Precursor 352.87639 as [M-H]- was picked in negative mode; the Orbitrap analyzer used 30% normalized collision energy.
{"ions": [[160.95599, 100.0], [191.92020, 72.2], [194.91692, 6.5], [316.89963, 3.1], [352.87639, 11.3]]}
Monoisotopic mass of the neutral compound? 353.8843. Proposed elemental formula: C12H6Cl4O2S. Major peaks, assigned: 316.89963 C12H4Cl3O2S-; 191.92020 C6H2Cl2OS-; 160.95599 C6H3Cl2O-. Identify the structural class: Organosulfur compounds > Thioethers > Aryl thioethers. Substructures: phenol; benzene ring; aryl chloride. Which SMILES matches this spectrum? Oc1c(Cl)cc(Cl)cc1Sc1cc(Cl)cc(Cl)c1O. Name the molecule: bithionol.
